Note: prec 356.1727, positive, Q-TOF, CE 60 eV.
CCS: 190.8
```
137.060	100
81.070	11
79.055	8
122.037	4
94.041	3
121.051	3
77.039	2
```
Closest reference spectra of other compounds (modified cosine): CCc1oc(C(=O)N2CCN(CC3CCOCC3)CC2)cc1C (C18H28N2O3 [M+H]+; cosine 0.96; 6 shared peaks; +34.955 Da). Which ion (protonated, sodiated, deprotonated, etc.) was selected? [M+H]+. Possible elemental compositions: C12H27Cl2N7O (0.0 ppm), C18H21N5O3 (+2.8 ppm), C13H21F4N5O2 (+6.4 ppm), C15H31ClNO4P (-7.0 ppm); 46 CHNOPSFCl formulas within 10 ppm. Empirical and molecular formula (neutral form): C18H21N5O3. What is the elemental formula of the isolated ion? C18H22N5O3+. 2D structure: CCc1oc(C(=O)N2CC(OC)CC2c2nnc3cnccn23)cc1C.
